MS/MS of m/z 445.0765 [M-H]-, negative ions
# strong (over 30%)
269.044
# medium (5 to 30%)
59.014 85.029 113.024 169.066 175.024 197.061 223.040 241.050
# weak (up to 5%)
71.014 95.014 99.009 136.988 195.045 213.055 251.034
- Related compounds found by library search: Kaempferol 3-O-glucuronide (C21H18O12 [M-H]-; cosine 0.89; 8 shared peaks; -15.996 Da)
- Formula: C21H18O11
- Top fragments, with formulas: 269.044 C15H9O5-; 251.034 C15H7O4-; 241.050 C14H9O4-; 223.040 C14H7O3-; 175.024 C6H7O6-; 113.024 C5H5O3-; 85.029 C4H5O2-; 59.014 C2H3O2-
- What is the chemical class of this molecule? Flavonoids / Flavonoid glycosides
- NP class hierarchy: Shikimates and Phenylpropanoids > Flavonoids
- Can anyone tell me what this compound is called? Baicalin
- Identify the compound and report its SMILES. c1(O)c(O)c(OC2OC(C(=O)O)C(O)C(O)C2O)cc2oc(-c3ccccc3)cc(=O)c12
- MS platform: Orbitrap ID-X
- Energy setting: NCE 20/30/60 merged
